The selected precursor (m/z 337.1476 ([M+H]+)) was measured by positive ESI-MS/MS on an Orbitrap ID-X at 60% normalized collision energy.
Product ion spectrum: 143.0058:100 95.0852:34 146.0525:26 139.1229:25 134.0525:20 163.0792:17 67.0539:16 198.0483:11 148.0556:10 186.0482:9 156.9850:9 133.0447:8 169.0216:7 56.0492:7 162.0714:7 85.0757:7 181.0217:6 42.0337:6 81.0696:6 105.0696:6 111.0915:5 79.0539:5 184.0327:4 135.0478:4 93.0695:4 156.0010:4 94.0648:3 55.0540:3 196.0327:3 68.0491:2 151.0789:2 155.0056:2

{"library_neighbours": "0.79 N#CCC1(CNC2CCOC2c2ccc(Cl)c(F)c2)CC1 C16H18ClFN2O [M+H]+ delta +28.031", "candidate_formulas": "C18H22ClFN2O (-0.4 ppm), C15H25FO5S (-1.0 ppm), C19H20N4S (-1.6 ppm), C20H26Cl2 (-2.5 ppm), C14H23F2N2O3P (-3.3 ppm); 24 CHNOPSFCl formulas within 5 ppm", "formula": "C18H22ClFN2O", "precursor_ion": "C18H23ClFN2O+", "fragments": "146.0525 C10H7F+, 143.0058 C7H5ClF+, 139.1229 C8H15N2+, 134.0525 C9H7F+, 95.0852 C7H11+", "smiles": "CC1(C#N)CCC(NC2CCOC2c2ccc(Cl)c(F)c2)CC1", "name": "rac-4-{[(2R,3S)-2-(4-chloro-3-fluorophenyl)oxolan-3-yl]amino}-1-methylcyclohexane-1-carbonitrile"}
